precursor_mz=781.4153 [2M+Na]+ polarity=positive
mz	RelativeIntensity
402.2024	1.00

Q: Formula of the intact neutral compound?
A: C20H25N7O
Q: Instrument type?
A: Bruker timsTOF Pro 2
Q: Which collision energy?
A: 60 eV
Q: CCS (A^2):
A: 275.3
